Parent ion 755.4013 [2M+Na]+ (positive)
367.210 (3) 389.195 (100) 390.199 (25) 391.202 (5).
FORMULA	C21H26N4O2
PRECURSOR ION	C42H52N8NaO4+
INSTRUMENT	Bruker timsTOF Pro 2
COLLISION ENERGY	40 eV
CCS	260.7
